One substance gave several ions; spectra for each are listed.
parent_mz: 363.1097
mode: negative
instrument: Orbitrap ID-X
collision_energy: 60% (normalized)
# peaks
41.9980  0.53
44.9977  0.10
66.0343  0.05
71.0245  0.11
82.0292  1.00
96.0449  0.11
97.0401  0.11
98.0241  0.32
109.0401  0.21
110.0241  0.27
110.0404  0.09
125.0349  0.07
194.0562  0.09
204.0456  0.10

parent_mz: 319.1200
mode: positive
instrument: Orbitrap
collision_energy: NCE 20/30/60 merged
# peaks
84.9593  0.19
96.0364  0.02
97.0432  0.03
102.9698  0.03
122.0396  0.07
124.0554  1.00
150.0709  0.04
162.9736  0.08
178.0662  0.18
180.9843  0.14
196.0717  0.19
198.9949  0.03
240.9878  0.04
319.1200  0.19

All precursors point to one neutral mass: 318.1115 from 363.1097 as [M+HCOO]-; 318.1127 from 319.1200 as [M+H]+.
Question: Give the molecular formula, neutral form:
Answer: C15H15FN4O3
Question: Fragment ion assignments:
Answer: from the [M+H]+ precursor, 196.0717 C8H10N3O3+, 178.0662 C10H9FNO+, 150.0709 C9H9FN+, 124.0554 C7H7FN+, 122.0396 C7H5FN+
Question: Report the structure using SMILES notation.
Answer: Cc1noc(CNC(=O)C2CC(=O)N(c3ccc(F)cc3)C2)n1
